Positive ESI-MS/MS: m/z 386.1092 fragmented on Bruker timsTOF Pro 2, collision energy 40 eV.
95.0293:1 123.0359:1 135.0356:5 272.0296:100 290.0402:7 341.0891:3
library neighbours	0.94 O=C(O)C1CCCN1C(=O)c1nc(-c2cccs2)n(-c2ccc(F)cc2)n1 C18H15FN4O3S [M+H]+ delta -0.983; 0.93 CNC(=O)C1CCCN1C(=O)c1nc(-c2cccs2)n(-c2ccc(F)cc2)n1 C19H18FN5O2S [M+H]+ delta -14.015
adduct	[M+H]+
neutral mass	385.1009
formula	C18H16FN5O2S
fragments	272.0296 C13H7FN3OS+
smiles	NC(=O)C1CCCN1C(=O)c1nc(-c2cccs2)n(-c2ccc(F)cc2)n1
